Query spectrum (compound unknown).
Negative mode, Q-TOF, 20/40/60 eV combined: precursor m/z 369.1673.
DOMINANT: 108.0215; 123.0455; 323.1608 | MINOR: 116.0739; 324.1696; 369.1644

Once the [M+HCOO]- adduct is accounted for, M = 369.1673 - 44.9982 = 324.1691 Da.
33 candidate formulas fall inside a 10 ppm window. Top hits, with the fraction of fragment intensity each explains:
C12H20F4N6 +1.7 ppm, 100%
C16H24N2O5 +1.8 ppm, 99%
C9H22ClFN10 -3.2 ppm, 100%
C14H21FN6O2 -5.9 ppm, 100%
Fragment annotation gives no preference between C16H24N2O5 and C12H20F4N6; C16H24N2O5 is the formula (+1.8 ppm, RDBE 6).
The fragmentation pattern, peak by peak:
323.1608 C16H23N2O5-, loss of formic acid from the adduct (CH2O2)
123.0455 C7H7O2-, loss of C10H18N2O5
108.0215 C6H4O2-, loss of C11H21N2O5
We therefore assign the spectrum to c1ccc(OC(C)CNC(=O)N2CCOC(CO)C2)cc1OC, a compound of formula C16H24N2O5.
